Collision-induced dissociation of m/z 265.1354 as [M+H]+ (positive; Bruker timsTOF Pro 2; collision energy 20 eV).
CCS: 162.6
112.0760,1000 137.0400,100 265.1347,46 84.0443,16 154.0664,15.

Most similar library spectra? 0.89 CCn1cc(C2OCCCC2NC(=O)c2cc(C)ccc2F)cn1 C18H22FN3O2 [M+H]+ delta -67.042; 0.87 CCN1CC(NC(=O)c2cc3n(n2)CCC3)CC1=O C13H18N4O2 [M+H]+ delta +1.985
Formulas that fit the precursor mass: C15H21O2P (+0.8 ppm), C11H18F2N2O3 (-1.6 ppm), C14H17FN2O2 (+2.7 ppm); 13 CHNOPSFCl formulas within 10 ppm
From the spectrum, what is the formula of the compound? C14H17FN2O2
Molecule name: N-(1-ethyl-5-oxopyrrolidin-3-yl)-3-fluoro-4-methylbenzamide
Inferred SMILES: CCN1CC(NC(=O)c2ccc(C)c(F)c2)CC1=O
